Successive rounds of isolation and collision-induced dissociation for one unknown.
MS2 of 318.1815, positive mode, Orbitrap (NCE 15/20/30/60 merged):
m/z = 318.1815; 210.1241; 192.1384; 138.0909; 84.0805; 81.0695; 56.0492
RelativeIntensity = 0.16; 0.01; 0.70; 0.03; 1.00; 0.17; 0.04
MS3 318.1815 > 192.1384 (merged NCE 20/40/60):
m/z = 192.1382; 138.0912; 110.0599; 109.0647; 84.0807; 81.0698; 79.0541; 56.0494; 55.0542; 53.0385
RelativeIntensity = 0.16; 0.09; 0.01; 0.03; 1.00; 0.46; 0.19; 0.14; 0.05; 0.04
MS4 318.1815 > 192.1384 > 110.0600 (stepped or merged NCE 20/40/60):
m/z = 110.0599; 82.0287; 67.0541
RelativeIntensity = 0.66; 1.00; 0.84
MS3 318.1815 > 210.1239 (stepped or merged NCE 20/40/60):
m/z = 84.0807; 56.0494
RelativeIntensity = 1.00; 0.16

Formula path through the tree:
C17H24N3O3+ -(C5H6N2O2)-> C12H18NO+ -(C6H10)-> C6H8NO+
C17H24N3O3+ -(C7H8O)-> C10H16N3O2+
Ion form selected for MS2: [M+H]+. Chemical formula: C17H23N3O3. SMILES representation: COc1cncc(OC2CCCN(C(=O)C3CC=CCC3)C2)n1.
